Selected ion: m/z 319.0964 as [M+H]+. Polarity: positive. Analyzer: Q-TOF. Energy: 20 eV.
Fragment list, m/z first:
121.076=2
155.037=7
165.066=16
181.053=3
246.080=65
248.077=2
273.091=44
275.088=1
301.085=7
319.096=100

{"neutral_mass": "318.0884", "precursor_ion": "C15H16ClN4O2+", "fragments": "301.085 C15H14ClN4O+, 273.091 C14H14ClN4+, 181.053 C9H10ClN2+, 165.066 C8H9N2O2+, 155.037 C7H8ClN2+", "neutral_losses": "H2O (water) to 301.085; CH2O2 (formic acid (or H2O + CO)) to 273.091", "formula": "C15H15ClN4O2", "rdbe": "10", "groups": "carboxylic acid, pyridine, piperazine, aryl chloride", "smiles": "O=C(O)c1cccc(N2CCN(c3ccc(Cl)cn3)CC2)n1"}
